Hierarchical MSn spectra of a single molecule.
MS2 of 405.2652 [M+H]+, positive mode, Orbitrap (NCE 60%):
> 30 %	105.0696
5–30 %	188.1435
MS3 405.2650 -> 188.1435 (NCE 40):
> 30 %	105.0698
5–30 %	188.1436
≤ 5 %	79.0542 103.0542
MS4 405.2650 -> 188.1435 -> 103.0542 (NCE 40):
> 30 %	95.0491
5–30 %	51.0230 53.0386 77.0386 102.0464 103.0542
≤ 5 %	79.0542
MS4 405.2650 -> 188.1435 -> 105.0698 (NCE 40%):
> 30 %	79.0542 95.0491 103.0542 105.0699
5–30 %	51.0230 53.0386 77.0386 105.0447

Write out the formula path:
C25H33N4O+ -(C12H15N3O)-> C13H18N+ -(C5H11N)-> C8H7+
C25H33N4O+ -(C12H15N3O)-> C13H18N+ -(C5H9N)-> C8H9+
1. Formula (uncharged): C25H32N4O
2. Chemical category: Benzylpiperidines
3. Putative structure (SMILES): Cc1ccccc1CN1CCC(N2CCC(n3c(=O)[nH]c4ccccc43)CC2)CC1
4. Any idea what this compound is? TBPB
